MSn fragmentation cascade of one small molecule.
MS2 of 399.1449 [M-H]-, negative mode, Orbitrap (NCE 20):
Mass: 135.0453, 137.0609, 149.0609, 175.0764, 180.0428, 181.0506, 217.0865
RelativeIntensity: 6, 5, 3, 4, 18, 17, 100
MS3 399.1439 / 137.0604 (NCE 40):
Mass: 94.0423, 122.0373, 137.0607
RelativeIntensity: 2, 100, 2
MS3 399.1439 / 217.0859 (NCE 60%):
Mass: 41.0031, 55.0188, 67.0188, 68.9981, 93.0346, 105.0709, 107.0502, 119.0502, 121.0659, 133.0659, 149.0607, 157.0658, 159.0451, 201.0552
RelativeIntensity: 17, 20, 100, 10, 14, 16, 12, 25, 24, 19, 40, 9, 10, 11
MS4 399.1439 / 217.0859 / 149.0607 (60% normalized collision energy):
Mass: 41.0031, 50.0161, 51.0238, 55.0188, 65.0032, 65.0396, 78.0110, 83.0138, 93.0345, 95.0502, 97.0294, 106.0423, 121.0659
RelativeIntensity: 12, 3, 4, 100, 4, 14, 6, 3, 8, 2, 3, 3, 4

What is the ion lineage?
C22H23O7-, minus C14H14O5 gives C8H9O2-
C22H23O7-, minus C9H10O4 gives C13H13O3-, minus C4H4O gives C9H9O2-
{"formula": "C22H24O7", "class": "Azaphilones", "smiles": "CC=CC1=CC2=C(CO1)C(=O)C(C)(OC(=O)c1c(C)cc(O)cc1OC)C(O)C2", "name": "Kasanosin C"}
